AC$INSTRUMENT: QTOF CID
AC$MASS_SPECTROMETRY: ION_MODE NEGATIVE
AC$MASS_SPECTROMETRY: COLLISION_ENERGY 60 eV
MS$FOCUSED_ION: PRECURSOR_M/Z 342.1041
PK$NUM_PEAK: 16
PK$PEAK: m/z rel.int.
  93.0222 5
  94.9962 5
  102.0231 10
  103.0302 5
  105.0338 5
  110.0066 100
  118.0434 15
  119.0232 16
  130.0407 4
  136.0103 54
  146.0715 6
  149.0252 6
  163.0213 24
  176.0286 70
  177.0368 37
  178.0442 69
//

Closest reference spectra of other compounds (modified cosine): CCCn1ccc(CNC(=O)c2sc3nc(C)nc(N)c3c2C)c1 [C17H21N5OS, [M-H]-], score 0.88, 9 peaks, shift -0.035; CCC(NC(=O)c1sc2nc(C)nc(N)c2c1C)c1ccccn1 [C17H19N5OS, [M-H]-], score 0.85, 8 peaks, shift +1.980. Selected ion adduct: [M-H]-. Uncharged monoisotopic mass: 343.1103. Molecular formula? C16H17N5O2S. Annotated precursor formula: C16H16N5O2S-. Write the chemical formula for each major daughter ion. 178.0442 C8H8N3S-, 176.0286 C8H6N3S-, 119.0232 C6H3N2O-, 105.0338 C7H5O-, 103.0302 C6H3N2-, 102.0231 C6H2N2-. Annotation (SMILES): COc1ccnc(CNC(=O)c2sc3nc(C)nc(N)c3c2C)c1. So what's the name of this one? 4-amino-N-[(4-methoxypyridin-2-yl)methyl]-2,5-dimethylthieno[2,3-d]pyrimidine-6-carboxamide.
